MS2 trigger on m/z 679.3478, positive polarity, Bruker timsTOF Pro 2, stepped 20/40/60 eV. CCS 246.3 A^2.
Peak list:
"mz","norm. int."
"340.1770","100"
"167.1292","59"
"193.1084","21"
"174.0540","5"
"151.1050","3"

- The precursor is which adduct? [2M+H]+
- Monoisotopic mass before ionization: 339.1695
- Formula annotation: C18H21N5O2
- Assigned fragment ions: 340.1770 C18H22N5O2+, 193.1084 C9H13N4O+, 174.0540 C10H8NO2+, 167.1292 C8H15N4+
- Suggested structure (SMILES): COc1ccc2[nH]c(C(=O)N3CCC(c4nncn4C)CC3)cc2c1
